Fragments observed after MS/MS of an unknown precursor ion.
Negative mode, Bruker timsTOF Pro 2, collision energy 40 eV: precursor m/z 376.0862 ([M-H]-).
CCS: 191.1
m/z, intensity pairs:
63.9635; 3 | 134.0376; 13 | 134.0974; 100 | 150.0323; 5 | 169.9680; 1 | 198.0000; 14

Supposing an [M-H]- ion, M works out to 376.0862 + 1.0073 = 377.0935 Da.
Of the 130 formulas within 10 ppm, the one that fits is C18H19NO6S (+0.4 ppm, RDBE 10).
Fragment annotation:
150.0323 C8H6O3-, loss of C10H12NO3S
134.0974 C9H12N-, loss of C9H6O6S
134.0376 C8H6O2-, loss of C10H12NO4S
Pieces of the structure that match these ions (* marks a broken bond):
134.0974 *N(C)c1ccc(C)cc1C
134.0376 *c1cc(*)c2c(c1)OCCO2
Final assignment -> 7-[(2,4-dimethylphenyl)(methyl)sulfamoyl]-2,3-dihydro-1,4-benzodioxine-5-carboxylic acid, C18H19NO6S, Cc1ccc(N(C)S(=O)(=O)c2cc3c(c(C(=O)O)c2)OCCO3)c(C)c1
